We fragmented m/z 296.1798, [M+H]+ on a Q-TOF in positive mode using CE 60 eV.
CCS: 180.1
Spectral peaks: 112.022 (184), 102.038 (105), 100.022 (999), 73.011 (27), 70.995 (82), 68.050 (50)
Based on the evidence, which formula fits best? C15H25N3OS. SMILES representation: Cc1ncc(CN(C)C(=O)NC2CCCCCCC2)s1.
